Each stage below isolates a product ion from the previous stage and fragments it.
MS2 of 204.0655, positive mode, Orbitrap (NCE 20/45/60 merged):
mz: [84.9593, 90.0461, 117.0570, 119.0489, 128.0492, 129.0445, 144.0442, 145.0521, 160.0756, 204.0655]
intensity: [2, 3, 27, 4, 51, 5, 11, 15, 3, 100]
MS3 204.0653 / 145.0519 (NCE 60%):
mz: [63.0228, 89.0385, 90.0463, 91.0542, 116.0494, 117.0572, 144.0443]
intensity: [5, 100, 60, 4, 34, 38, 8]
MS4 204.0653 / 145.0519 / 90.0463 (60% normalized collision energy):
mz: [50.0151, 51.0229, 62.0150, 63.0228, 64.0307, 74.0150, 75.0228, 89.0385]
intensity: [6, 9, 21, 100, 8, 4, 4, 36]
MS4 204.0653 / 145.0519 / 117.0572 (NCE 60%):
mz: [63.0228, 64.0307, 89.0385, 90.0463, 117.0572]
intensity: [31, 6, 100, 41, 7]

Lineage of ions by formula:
C11H10NO3+, minus C2H3O2 gives C9H7NO+, minus C2HNO gives C7H6+
C11H10NO3+, minus C2H3O2 gives C9H7NO+, minus CO gives C8H7N+
- Ionized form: [M+H]+
- what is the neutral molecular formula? C11H9NO3
- Top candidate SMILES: COc1cnc2ccccc2c1C(=O)O
